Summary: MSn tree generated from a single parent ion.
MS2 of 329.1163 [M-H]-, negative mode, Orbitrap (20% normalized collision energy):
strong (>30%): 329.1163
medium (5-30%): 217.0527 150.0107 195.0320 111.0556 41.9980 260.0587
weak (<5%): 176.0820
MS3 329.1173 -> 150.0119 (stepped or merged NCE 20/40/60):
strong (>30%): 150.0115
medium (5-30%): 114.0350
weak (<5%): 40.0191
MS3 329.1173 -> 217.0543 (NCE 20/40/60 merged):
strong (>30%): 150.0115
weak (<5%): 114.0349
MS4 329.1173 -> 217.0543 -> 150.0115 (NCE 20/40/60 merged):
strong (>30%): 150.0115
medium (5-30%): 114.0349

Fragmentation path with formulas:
C17H18ClN4O- -(C9H13N3O)-> C8H5ClN-
{"formula": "C17H19ClN4O", "name": "1-(4-CHLOROPHENYL)-4-(3-CYCLOPROPYL-1H-PYRAZOLE-5-CARBONYL)PIPERAZINE", "smiles": "O=C(c1cc(C2CC2)[nH]n1)N1CCN(c2ccc(Cl)cc2)CC1"}
